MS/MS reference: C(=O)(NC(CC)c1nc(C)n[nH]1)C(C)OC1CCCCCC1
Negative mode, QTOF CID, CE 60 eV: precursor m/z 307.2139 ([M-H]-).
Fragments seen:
70.0300 (2), 82.0386 (3), 83.0515 (5), 88.0410 (23), 111.0815 (38), 113.0968 (2), 121.0644 (12), 122.0726 (100)
